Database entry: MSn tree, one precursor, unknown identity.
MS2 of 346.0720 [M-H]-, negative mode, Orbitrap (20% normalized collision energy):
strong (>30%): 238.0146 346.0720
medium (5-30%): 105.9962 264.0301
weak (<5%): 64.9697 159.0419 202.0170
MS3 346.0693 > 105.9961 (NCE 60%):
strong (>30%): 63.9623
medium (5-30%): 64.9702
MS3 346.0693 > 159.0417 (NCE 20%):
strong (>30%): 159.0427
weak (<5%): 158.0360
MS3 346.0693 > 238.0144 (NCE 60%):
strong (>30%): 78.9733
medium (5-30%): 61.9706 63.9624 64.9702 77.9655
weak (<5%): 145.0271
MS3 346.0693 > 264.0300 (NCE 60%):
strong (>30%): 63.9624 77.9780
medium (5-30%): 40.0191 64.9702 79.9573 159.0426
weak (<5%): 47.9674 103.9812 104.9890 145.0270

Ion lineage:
C15H15F3NO3S- -(C13H11F3O)-> C2H4NO2S-
C15H15F3NO3S- -(C7H9NO3S)-> C8H6F3-
C15H15F3NO3S- -(C2H7FO2)-> C13H8F2NOS-
1. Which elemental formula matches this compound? C15H16F3NO3S
2. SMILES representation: CC(Cc1ccco1)NS(=O)(=O)Cc1ccc(C(F)(F)F)cc1
